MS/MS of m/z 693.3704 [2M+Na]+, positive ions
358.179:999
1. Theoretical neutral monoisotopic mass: 335.1897
2. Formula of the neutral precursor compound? C19H26FNO3
3. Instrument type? Bruker timsTOF Pro 2
4. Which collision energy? 20/40/60 eV combined
5. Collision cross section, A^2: 249.0
